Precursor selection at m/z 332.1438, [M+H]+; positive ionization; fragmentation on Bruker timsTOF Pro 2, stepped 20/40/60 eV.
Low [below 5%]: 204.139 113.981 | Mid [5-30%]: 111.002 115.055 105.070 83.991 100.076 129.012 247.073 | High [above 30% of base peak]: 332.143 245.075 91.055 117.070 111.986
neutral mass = 331.1354
precursor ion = C17H22N3O2S+
fragments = 245.075 C13H13N2OS+; 117.070 C9H9+; 115.055 C9H7+; 111.986 C4H2NOS+; 111.002 C4H3N2S+; 105.070 C8H9+; 91.055 C7H7+; 83.991 C3H2NS+
neutral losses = C4H9NO (morpholine) to 245.075
diagnostic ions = 100.076 = methylene-morpholinium; 91.055 = benzyl/tropylium
formula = C17H21N3O2S
rdbe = 9
groups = amide, tertiary amine, benzene ring, morpholine, thiazole
smiles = O=C(NC(Cc1ccccc1)CN1CCOCC1)c1cscn1
